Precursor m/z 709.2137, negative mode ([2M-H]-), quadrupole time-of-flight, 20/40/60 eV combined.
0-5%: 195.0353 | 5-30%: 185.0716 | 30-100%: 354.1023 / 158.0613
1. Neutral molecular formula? C17H17N5O2S
2. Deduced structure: Cc1ccc(-n2ccc(=O)c(C(=O)Nc3nnc(C(C)C)s3)n2)cc1
